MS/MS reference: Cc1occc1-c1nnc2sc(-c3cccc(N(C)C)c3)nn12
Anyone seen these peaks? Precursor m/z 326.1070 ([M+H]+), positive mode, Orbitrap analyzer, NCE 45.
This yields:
146.0835 100
145.0756 61
108.0803 25 C7H10N+
164.0524 17
120.0804 11 C8H10N+
108.0440 10
91.0537 7 C7H7+
42.0337 5 C2H4N+
